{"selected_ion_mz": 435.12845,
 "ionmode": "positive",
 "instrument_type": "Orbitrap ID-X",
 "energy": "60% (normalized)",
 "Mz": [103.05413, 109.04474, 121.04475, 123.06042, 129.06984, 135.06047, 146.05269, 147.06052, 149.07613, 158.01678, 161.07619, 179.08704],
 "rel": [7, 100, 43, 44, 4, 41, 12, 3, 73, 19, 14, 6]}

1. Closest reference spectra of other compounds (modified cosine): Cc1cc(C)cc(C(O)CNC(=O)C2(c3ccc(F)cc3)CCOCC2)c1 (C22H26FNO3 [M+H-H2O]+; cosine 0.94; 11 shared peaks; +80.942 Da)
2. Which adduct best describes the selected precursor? [M+H]+
3. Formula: C22H21ClF2N2O3
4. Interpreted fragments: 149.07613 C10H10F+; 123.06042 C8H8F+; 109.04474 C7H6F+
5. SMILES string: O=C1C(NC(=O)C2(c3ccc(F)cc3)CCOCC2)CCN1c1ccc(Cl)c(F)c1
6. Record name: N-[1-(4-chloro-3-fluorophenyl)-2-oxopyrrolidin-3-yl]-4-(4-fluorophenyl)oxane-4-carboxamide
